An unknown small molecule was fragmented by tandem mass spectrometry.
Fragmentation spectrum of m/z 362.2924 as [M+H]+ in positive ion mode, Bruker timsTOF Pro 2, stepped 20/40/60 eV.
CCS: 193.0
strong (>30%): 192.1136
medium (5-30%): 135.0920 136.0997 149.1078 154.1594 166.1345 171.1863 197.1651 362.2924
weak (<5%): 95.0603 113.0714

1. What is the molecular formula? C20H35N5O
2. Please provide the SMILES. Cc1cn2c(n1)C(CNC(=O)NC(C)CN1CC(C)CC(C)C1)CCC2
